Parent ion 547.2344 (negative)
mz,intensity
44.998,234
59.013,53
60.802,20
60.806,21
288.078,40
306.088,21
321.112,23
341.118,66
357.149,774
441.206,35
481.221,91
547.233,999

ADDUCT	[M+HCOO]-
FORMULA	C28H35FO7
DIAGNOSTIC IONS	59.013 = acetate or sugar cross-ring ion
GROUPS	ester; ketone; alcohol; steroid-type tetracycle
SMILES	CC(=O)OCC(=O)C12OC3(CCCC3)OC1CC1C3CCC4=CC(=O)C=CC4(C)C3(F)C(O)CC12C
NAME	amcinonide
INSTRUMENT	Orbitrap ID-X
COLLISION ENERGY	stepped or merged NCE 15/20/60
